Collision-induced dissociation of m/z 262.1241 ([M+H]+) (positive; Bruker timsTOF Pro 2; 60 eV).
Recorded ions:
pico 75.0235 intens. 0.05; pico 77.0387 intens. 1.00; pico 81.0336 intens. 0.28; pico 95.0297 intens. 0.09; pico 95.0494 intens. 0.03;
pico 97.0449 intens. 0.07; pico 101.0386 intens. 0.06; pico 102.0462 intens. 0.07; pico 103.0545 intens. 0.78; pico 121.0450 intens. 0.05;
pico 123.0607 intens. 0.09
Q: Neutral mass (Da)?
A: 261.1165
Q: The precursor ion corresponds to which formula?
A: C15H17FNO2+
Q: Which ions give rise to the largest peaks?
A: 123.0607 C8H8F+; 103.0545 C8H7+; 95.0297 C6H4F+; 81.0336 C5H5O+; 77.0387 C6H5+
Q: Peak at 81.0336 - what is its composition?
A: C5H5O+
Q: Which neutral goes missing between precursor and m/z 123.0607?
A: C7H9NO2
Q: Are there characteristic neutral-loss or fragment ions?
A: 77.0387 = phenyl
Q: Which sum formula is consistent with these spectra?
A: C15H16FNO2
Q: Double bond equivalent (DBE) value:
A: 8
Q: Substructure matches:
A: amide, benzene ring, furan, aryl fluoride
Q: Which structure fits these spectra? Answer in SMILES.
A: CC(NC(=O)CCc1ccco1)c1cccc(F)c1
